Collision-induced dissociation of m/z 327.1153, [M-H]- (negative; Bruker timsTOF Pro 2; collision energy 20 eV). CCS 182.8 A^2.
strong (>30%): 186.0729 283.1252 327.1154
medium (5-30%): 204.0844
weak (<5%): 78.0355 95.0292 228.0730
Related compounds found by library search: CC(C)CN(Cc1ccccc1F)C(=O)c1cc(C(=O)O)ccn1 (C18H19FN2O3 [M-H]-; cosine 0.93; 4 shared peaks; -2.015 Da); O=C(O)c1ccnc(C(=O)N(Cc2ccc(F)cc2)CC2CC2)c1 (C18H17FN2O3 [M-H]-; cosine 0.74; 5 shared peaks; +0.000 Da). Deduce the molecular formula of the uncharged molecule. C18H17FN2O3. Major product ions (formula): 283.1252 C17H16FN2O-; 204.0844 C12H11FNO-; 186.0729 C12H9FN-. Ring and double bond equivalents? 11. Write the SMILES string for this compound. O=C(O)c1cc(C(=O)N(Cc2ccccc2F)CC2CC2)ccn1.
